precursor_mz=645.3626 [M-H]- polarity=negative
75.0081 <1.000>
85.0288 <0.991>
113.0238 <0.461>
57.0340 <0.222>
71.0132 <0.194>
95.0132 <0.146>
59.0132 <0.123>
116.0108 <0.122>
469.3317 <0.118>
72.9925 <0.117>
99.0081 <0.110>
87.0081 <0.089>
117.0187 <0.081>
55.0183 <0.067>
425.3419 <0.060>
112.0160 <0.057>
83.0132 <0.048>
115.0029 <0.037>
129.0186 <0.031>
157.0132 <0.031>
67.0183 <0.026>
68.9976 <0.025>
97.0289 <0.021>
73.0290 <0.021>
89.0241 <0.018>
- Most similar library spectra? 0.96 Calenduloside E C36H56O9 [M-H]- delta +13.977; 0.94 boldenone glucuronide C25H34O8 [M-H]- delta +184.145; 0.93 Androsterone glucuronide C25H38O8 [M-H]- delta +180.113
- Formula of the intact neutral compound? C36H54O10
- Calculated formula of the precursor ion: C36H53O10-
- For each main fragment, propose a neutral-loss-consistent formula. 113.0238 C5H5O3-; 85.0288 C4H5O2-; 75.0081 C2H3O3-
- Anyone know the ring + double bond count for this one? 10
- SMILES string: CC1(C(=O)O)CCC2(C)CCC3(C)C(=CC(=O)C4C5(C)CCC(OC6OC(C(=O)O)C(O)C(O)C6O)C(C)(C)C5CCC43C)C2C1
- Common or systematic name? Monoglucuronylglycyrrhetinic acid
- Family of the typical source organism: Fabaceae
- Instrument: Orbitrap ID-X
- Which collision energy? NCE 60%
